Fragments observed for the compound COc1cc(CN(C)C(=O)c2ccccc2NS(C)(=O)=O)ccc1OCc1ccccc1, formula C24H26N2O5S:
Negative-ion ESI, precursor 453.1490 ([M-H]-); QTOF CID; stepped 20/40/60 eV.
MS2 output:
dominant (30-100%): 268.086 283.110 [C16H15N2O3-] 453.149 [C24H25N2O5S-]
intermediate (5-30%): 93.998 [CH4NO2S-] 134.025 149.049 150.056 164.072 [C9H10NO2-] 168.013 [C7H6NO2S-] 181.992 [C7H4NO3S-] 267.085 347.072 362.095 [C17H18N2O5S-]
minor (0-5%): 78.987 [CH3O2S-] 106.030 108.022 138.003 [C6H4NOS-] 210.056 252.067 254.069
